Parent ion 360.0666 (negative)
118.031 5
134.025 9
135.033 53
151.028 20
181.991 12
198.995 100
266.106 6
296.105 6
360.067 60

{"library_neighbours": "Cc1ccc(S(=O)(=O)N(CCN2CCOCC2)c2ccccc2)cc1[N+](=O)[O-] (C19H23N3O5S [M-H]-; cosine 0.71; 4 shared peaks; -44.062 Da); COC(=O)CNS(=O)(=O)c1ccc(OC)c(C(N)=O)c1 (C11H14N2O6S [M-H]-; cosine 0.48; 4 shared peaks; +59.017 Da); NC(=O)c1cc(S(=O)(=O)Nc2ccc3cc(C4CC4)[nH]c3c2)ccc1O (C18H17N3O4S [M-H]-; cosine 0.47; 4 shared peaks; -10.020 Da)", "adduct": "[M-H]-", "neutral_mass": "361.0732", "formula": "C16H15N3O5S", "fragments": "198.995 C7H5NO4S-, 181.991 C7H4NO3S-, 135.033 C7H5NO2-, 134.025 C7H4NO2-, 118.031 C7H4NO-", "groups": "amide; aniline nitrogen; nitro; sulfonamide; benzene ring", "smiles": "Cc1ccc(S(=O)(=O)N2c3ccccc3CC2C(N)=O)cc1[N+](=O)[O-]", "instrument": "Bruker timsTOF Pro 2", "collision_energy": "20 eV", "ccs": "176.2"}
